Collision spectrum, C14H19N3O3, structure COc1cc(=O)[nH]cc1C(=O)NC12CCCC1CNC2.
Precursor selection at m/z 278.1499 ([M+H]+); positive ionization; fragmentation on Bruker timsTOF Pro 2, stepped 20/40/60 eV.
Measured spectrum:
mz,intensity,formula
77.039,3,C6H5+
81.070,4,C6H9+
91.055,2,C7H7+
93.070,5,C7H9+
110.097,7,C7H12N+
124.113,37,
127.124,6,C7H15N2+
138.020,7,C6H4NO3+
141.139,21,
152.035,25,C7H6NO3+
278.150,100,C14H20N3O3+
CCS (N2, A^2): 165.9
